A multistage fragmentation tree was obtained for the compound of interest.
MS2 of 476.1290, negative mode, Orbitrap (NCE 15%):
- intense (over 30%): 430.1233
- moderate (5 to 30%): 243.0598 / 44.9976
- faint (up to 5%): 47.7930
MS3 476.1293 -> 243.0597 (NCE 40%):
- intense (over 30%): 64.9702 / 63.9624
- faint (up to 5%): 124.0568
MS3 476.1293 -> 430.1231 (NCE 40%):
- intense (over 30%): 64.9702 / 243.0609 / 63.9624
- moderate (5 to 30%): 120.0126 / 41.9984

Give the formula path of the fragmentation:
C22H23FN3O6S- -(CH2O2)-> C21H21FN3O4S-
1. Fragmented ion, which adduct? [M+HCOO]-
2. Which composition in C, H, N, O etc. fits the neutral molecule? C21H22FN3O4S
3. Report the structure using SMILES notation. O=C(NCCS(=O)(=O)N1CCN(c2ccccc2F)CC1)c1cc2ccccc2o1
